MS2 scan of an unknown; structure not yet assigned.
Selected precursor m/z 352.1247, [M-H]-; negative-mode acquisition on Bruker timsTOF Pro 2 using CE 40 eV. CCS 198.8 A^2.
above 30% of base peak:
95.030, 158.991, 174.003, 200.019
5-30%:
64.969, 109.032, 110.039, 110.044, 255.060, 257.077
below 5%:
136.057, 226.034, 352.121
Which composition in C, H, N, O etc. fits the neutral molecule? C15H20FN5O2S. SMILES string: Cn1cc(CN2CCC(NS(=O)(=O)c3ccc(F)cc3)CC2)nn1.
